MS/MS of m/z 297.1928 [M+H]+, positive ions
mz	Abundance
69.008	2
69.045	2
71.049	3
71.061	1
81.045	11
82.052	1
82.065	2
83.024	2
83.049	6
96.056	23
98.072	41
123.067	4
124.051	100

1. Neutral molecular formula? C14H24N4O3
2. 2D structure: CCC(C)n1nc(NC(=O)NC2(CO)CCOC2)cc1C
3. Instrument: Bruker timsTOF Pro 2
4. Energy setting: 60 eV
5. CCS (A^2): 172.0
